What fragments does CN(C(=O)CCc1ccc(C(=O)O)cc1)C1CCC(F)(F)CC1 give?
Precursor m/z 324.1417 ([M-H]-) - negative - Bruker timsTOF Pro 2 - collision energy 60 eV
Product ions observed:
Big peaks: m/z 103.055 [C8H7-] 131.051 162.093 [C10H12NO-]
Mid-size peaks: m/z 77.040 [C6H5-] 106.067 160.078 221.076
Small peaks: m/z 133.064
CCS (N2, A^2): 187.1
